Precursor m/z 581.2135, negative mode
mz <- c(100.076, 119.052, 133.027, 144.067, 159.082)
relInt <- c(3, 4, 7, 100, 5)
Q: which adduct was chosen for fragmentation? [2M-H]-. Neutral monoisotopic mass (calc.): 291.1107. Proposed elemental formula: C15H17NO5. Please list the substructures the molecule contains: carboxylic acid; amide; benzene ring; morpholine. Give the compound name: 2-[4-(2,3-dihydro-1-benzofuran-3-carbonyl)morpholin-2-yl]acetic acid. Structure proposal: O=C(O)CC1CN(C(=O)C2COc3ccccc32)CCO1. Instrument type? Bruker timsTOF Pro 2. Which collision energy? 60 eV. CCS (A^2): 228.4.
